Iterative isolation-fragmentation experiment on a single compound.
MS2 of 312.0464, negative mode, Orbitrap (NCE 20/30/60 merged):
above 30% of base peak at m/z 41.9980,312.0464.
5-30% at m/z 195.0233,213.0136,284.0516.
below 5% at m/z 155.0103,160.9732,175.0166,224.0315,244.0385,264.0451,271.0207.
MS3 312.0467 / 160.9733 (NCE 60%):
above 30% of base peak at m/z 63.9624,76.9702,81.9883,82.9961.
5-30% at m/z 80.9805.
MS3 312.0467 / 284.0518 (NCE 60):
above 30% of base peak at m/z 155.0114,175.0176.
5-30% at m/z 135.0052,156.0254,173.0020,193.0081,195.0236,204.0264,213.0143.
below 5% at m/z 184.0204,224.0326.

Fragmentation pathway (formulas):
C12H8F6NO2-, minus CO gives C11H8F6NO-
adduct	[M-H]-
formula	C12H9F6NO2
smiles	CC1NC(=O)OC1c1cc(C(F)(F)F)cc(C(F)(F)F)c1
